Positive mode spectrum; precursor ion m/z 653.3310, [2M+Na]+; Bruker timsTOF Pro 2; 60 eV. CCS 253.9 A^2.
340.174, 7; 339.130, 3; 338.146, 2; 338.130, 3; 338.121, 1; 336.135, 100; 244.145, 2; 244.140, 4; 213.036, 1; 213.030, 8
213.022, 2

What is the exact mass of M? 315.1695. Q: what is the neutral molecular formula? C16H21N5O2. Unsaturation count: 9. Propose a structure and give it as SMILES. CC(=O)N1CCCN(C(=O)CN(C)c2ccc(C#N)cn2)CC1.
